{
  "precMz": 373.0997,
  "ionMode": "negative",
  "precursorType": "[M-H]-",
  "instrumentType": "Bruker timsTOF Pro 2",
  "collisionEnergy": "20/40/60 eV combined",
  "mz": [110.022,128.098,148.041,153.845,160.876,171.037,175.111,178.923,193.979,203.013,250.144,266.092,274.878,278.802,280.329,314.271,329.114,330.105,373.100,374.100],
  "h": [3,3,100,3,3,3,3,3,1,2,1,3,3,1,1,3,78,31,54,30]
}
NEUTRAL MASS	374.1067
FORMULA	C16H23ClN2O4S
FRAGMENTS	329.114 C15H22ClN2O2S-; 148.041 C8H6NO2-
SMILES	CCCS(=O)(=O)NC1CCN(Cc2cc(C(=O)O)ccc2Cl)CC1
NAME	4-chloro-3-{[4-(propane-1-sulfonamido)piperidin-1-yl]methyl}benzoic acid
